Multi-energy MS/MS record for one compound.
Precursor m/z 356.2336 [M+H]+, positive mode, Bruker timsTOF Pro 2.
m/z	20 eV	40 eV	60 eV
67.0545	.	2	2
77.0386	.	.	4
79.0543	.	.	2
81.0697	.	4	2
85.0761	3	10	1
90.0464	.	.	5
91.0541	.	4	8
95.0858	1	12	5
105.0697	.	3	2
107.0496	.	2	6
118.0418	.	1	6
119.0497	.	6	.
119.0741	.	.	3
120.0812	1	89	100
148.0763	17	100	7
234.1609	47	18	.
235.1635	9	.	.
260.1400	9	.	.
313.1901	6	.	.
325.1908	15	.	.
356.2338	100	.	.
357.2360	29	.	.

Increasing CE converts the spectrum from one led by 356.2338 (C21H30N3O2+) to one led by 120.0812 (C8H10N+).
Formula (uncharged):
C21H29N3O2
What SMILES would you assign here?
CNC(=O)c1ccc(CN2CCN(C(=O)CC3CCC4CC34)CC2)cc1
